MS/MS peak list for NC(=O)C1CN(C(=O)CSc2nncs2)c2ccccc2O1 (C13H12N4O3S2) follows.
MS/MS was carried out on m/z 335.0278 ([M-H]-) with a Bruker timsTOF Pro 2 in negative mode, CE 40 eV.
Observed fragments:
- 108.0441(171) C6H6NO-
- 118.0310(450) C7H4NO-
- 134.0613(674) C8H8NO-
- 139.0103(174)
- 156.9531(999) C4HN2OS2-
- 160.0393(208) C9H6NO2-
- 249.0344(117) C11H9N2O3S-
CCS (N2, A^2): 171.1
